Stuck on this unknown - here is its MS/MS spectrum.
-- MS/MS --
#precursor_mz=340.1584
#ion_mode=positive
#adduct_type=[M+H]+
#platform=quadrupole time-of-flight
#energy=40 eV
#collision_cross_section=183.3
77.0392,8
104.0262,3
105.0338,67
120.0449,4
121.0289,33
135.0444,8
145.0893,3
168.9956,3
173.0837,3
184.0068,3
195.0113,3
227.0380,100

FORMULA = C17H25NO4S
GROUPS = amide; methoxy; benzene ring; pyrrolidine
SMILES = COCCS(=O)(=O)c1ccc(C(=O)N2CCCC2C(C)C)cc1
NAME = 1-[4-(2-methoxyethanesulfonyl)benzoyl]-2-(propan-2-yl)pyrrolidine
